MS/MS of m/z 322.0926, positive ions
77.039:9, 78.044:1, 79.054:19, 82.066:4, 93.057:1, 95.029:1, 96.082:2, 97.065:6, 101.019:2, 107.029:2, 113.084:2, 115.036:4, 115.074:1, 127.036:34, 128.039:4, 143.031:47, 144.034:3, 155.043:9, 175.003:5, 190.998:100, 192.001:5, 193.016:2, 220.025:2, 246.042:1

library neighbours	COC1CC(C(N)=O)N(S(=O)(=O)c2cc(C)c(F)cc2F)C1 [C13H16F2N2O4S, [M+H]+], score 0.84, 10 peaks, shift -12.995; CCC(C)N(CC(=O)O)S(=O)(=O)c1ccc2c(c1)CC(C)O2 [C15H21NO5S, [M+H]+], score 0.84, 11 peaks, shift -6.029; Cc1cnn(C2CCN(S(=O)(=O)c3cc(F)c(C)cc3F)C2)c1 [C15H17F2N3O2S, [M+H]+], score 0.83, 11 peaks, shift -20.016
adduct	[M+H]+
formula	C13H17F2NO4S
precursor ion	C13H18F2NO4S+
fragments	190.998 C7H5F2O2S+, 127.036 C7H5F2+, 97.065 C6H9O+, 79.054 C6H7+, 77.039 C6H5+
smiles	Cc1cc(F)c(S(=O)(=O)NCC2CCC(CO)O2)c(F)c1
name	2,6-difluoro-N-{[(2R,5S)-5-(hydroxymethyl)oxolan-2-yl]methyl}-4-methylbenzene-1-sulfonamide
instrument	Bruker timsTOF Pro 2
collision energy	40 eV
ccs	174.6
